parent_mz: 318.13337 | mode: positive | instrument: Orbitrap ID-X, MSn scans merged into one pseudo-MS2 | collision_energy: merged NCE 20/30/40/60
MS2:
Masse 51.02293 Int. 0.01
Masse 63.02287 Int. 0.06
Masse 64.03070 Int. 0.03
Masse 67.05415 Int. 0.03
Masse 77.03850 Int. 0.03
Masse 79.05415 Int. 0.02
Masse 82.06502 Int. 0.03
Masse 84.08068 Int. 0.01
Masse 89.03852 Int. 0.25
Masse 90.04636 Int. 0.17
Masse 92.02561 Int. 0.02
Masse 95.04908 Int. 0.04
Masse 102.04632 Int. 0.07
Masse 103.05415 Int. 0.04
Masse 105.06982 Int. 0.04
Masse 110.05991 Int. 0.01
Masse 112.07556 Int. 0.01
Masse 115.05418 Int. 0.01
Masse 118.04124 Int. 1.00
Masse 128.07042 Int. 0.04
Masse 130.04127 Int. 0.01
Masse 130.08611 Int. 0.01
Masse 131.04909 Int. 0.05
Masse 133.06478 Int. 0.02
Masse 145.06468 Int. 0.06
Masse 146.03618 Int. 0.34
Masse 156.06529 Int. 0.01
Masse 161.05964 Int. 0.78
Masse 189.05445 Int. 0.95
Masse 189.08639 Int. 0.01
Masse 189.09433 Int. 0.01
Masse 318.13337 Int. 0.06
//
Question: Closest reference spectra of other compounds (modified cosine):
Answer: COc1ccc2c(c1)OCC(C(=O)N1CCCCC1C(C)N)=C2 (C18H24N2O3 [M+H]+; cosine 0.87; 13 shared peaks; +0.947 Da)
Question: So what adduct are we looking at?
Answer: [M+H]+
Question: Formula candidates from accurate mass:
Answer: C17H19NO5 (-0.7 ppm), C10H19N7O3S (-2.9 ppm), C18H23NS2 (-3.5 ppm), C14H20FNO6 (-4.3 ppm); 23 CHNOPSFCl formulas within 5 ppm
Question: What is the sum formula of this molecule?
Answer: C17H19NO5
Question: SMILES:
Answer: COc1ccc2c(c1)C=C(C(=O)N1CCC(C(=O)O)CC1)CO2
Question: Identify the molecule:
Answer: 1-(6-methoxy-2H-chromene-3-carbonyl)piperidine-4-carboxylic acid
